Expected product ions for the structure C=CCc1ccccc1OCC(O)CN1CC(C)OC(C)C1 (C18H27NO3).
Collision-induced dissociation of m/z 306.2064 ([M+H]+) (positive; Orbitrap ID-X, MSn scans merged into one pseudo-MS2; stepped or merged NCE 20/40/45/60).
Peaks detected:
+++ over 30% | 128.107 [C7H14NO+]; 110.096 [C7H12N+]; 306.206 [C18H28NO3+]; 130.122 [C7H16NO+]; 131.049 [C9H7O+]; 94.065 [C6H8N+]; 172.133 [C9H18NO2+]
++ 5 to 30% | 154.122 [C9H16NO+]
